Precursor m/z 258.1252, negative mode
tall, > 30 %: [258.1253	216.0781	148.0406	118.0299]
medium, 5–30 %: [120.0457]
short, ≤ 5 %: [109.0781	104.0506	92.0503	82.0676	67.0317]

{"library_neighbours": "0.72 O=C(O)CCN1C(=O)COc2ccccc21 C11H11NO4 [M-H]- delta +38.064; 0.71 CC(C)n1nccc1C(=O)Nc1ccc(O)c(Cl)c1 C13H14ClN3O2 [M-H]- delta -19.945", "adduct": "[M-H]-", "formula": "C14H17N3O2", "smiles": "c1cc(C(=O)Nc2ccc(CO)cc2)n(C(C)C)n1", "name": "N-[4-(hydroxymethyl)phenyl]-1-(propan-2-yl)-1H-pyrazole-5-carboxamide", "instrument": "Bruker timsTOF Pro 2", "collision_energy": "20 eV", "ccs": "165.7"}
